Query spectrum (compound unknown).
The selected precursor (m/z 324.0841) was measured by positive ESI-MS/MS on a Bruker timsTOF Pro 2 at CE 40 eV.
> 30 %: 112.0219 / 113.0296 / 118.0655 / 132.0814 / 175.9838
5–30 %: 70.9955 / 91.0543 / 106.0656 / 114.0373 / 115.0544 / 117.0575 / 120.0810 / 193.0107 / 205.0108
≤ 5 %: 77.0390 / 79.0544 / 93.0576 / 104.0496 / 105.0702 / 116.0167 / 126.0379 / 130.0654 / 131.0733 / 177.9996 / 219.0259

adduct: [M+H]+
formula: C14H17N3O2S2
smiles: Cc1nc(C)c(S(=O)(=O)N2CC(Nc3ccccc3)C2)s1
